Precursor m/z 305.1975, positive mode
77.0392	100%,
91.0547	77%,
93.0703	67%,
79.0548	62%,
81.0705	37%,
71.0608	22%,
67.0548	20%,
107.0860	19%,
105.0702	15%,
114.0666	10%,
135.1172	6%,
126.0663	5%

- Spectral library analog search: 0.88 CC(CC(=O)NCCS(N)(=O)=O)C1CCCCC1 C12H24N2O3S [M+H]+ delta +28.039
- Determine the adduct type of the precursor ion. [M+H-H2O]+
- Formulas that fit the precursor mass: C16H26N4O3 (+0.9 ppm), C14H28F2N4S (+1.6 ppm), C16H34O2S2 (+2.4 ppm), C11H27ClN8O (+3.6 ppm), C12H22N10O (+9.3 ppm); 18 CHNOPSFCl formulas within 10 ppm
- Anyone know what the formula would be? C16H26N4O3
- Can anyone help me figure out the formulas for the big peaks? 107.0860 C8H11+; 105.0702 C8H9+; 93.0703 C7H9+; 91.0547 C7H7+; 81.0705 C6H9+; 79.0548 C6H7+; 77.0392 C6H5+; 67.0548 C5H7+
- Substructures: amide, alcohol
- Resolved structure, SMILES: CN(C)c1noc(CNC(=O)C2CC(O)(C3CCCCC3)C2)n1
- Instrument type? Bruker timsTOF Pro 2
- Which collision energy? 60 eV
- Collision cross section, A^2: 186.9
